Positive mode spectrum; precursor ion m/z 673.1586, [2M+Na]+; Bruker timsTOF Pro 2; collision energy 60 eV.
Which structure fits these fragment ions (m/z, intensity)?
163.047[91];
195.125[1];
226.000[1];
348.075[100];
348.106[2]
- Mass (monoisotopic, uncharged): 325.0845
- Best-matching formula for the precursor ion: C24H30N10NaO8S2+
- what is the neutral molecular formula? C12H15N5O4S
- Degree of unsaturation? 8
- Which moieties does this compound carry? amide; methoxy; sulfonamide; benzene ring
- Can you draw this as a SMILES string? CNC(=O)c1nn[nH]c1NS(=O)(=O)c1ccc(OC)c(C)c1
